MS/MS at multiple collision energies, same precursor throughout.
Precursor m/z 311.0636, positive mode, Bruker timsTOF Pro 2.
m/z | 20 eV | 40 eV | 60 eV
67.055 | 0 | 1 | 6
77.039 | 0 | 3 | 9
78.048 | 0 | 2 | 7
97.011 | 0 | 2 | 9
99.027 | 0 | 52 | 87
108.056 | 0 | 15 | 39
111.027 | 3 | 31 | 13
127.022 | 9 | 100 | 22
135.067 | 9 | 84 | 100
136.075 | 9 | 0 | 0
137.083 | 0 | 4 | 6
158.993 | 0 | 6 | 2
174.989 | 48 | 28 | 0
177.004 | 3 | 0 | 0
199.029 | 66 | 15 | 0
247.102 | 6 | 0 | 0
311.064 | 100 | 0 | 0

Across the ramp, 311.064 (C12H15N4O2S2+) is the base peak at the low end and 135.067 (C6H7N4+) at the high end.
By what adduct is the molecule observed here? [M+H]+. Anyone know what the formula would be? C12H14N4O2S2. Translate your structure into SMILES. Cc1cc(S(=O)(=O)Nc2c(C#N)c(C)nn2C)sc1C. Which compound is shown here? N-(4-cyano-1,3-dimethyl-1H-pyrazol-5-yl)-4,5-dimethylthiophene-2-sulfonamide.
